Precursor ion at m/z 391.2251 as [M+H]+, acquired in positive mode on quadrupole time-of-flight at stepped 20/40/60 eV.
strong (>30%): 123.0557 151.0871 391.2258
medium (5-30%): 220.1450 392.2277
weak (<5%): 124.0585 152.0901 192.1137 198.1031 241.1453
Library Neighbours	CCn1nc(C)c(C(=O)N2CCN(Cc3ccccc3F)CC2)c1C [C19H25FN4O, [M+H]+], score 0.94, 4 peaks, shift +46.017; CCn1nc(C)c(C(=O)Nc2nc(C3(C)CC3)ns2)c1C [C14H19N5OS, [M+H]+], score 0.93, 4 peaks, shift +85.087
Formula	C22H26N6O
Fragments	220.1450 C12H18N3O+, 192.1137 C10H14N3O+, 151.0871 C8H11N2O+, 123.0557 C6H7N2O+
Smiles	CCn1nc(C)c(C(=O)N2CCN(c3ccnc(-c4ccccc4)n3)CC2)c1C
